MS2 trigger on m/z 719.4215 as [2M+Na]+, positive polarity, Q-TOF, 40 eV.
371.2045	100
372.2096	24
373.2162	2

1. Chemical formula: C18H28N4O3
